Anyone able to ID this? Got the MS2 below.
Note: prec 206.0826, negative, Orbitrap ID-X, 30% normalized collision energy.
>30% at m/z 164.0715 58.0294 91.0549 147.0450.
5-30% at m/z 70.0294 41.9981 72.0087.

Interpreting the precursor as [M-H]- gives M = 206.0826 + 1.0073, i.e. 207.0899 Da.
Within 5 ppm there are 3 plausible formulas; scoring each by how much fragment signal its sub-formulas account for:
C11H13NO3 +1.6 ppm, 100%
C9H15F2NS +2.7 ppm, 18%
C8H14FNO4 -3.9 ppm, 31%
m/z 164.0715 -> C9H10NO2- (from C11H13NO3); no match within C8H14FNO4.
Record: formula C11H13NO3; mass accuracy +1.6 ppm; RDBE 6; chosen by fragment support.
Product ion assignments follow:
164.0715 C9H10NO2-, loss of ketene (C2H2O)
147.0450 C9H7O2-, loss of C2H5NO
91.0549 C7H7-, loss of C4H5NO3
70.0294 C3H4NO-, loss of C8H8O2
58.0294 C2H4NO-, loss of C9H8O2
Bond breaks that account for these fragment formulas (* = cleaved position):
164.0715 *NC(Cc1ccccc1)C(=O)O
147.0450 *C(Cc1ccccc1)C(=O)O
91.0549 *Cc1ccccc1
70.0294 *C(*)NC(C)=O
Here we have N-Acetyl-L-phenylalanine, C11H13NO3, whose SMILES is CC(=O)NC(Cc1ccccc1)C(=O)O.
Classification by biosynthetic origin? Amino acids and Peptides; Small peptides
